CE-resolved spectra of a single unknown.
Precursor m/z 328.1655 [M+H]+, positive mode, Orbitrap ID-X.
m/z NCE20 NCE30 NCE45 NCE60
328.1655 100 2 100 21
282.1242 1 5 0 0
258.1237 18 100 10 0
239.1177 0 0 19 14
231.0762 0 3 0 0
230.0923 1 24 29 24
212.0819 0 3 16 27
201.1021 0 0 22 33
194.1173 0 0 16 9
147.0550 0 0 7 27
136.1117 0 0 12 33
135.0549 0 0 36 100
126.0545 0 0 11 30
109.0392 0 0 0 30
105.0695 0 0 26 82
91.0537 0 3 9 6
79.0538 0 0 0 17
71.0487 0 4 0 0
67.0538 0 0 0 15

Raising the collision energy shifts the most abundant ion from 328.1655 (C18H22N3O3+) to 135.0549 (C7H7N2O+).
Fragmentation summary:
258.1237 C14H16N3O2+; 239.1177 C15H15N2O+; 201.1021 C12H13N2O+; 194.1173 C11H16NO2+; 147.0550 C8H7N2O+; 136.1117 C9H14N+; 135.0549 C7H7N2O+; 126.0545 C6H8NO2+
What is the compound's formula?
C18H21N3O3
Output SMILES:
CN1CC2(CC3CCC(C2)N3c2nc3ccccc3o2)OCC1=O
